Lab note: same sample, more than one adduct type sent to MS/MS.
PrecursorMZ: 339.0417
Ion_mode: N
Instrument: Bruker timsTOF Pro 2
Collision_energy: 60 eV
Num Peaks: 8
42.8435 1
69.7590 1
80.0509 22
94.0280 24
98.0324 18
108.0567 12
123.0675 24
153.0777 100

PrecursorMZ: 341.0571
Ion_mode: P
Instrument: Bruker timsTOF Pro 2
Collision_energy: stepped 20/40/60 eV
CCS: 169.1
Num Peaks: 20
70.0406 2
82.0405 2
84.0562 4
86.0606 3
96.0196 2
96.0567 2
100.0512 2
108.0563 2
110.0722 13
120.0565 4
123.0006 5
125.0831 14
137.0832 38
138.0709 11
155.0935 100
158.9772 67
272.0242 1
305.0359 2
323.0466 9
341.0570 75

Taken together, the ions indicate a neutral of 340.0490 from 339.0417 as [M-H]-; 340.0498 from 341.0571 as [M+H]+.
1. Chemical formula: C14H14Cl2N4O2
2. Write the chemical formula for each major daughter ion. from the [M-H]- precursor, 153.0777 C6H9N4O-, 123.0675 C5H7N4-, 108.0567 C5H6N3-, 94.0280 C5H4NO-, 80.0509 C5H6N-
3. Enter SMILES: c1cc(Cl)cc(CC(=O)NC2CCOC2c2ncn[nH]2)c1Cl
